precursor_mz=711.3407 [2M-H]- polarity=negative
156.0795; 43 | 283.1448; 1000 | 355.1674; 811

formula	C20H24N2O4
fragments	355.1674 C20H23N2O4-; 283.1448 C17H19N2O2-
smiles	Cn1c(C(=O)N(CCC(=O)O)C2CCOCC2)ccc1-c1ccccc1
instrument	Bruker timsTOF Pro 2
collision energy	40 eV
ccs	268.3
